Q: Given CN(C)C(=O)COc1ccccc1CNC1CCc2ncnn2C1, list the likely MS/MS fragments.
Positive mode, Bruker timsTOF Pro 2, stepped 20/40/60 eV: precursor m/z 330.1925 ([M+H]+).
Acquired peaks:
86.0613 16 C4H8NO+
91.0555 20 C7H7+
93.0708 3 C7H9+
121.0657 36 C8H9O+
164.1078 26 C10H14NO+
192.1028 100 C11H14NO2+
330.1937 65 C17H24N5O2+
